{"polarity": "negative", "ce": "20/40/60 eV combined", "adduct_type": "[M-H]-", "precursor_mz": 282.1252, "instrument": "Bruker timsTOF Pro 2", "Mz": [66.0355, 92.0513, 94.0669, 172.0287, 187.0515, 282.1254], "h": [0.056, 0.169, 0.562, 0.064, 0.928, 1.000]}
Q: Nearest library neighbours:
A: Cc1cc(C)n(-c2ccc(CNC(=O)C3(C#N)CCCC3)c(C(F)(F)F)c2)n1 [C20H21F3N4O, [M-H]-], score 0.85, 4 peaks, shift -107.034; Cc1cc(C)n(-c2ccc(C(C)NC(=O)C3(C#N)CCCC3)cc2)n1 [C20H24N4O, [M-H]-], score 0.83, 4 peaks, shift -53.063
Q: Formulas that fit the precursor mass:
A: C16H17N3O2 (+1.4 ppm), C11H20F3N3S (-1.9 ppm), C13H18FN3O3 (-2.6 ppm), C10H19F2N3O4 (-6.7 ppm), C8H22ClN7S (-7.5 ppm); 21 CHNOPSFCl formulas within 10 ppm
Q: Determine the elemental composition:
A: C16H17N3O2
Q: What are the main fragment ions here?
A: 187.0515 C10H7N2O2-; 172.0287 C9H4N2O2-; 94.0669 C6H8N-; 92.0513 C6H6N-; 66.0355 C4H4N-
Q: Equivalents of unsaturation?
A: 10
Q: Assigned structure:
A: CN1Cc2c(NC(=O)C3(C#N)CCCC3)cccc2C1=O
Q: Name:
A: 1-cyano-N-(2-methyl-1-oxo-2,3-dihydro-1H-isoindol-4-yl)cyclopentane-1-carboxamide
